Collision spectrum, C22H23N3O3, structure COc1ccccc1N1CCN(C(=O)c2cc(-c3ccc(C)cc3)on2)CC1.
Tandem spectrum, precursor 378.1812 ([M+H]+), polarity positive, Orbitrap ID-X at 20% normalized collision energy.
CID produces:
Dominant (30-100%): 378.181
Intermediate (5-30%): 335.139
Minor (0-5%): 150.091, 219.113, 229.097, 255.113
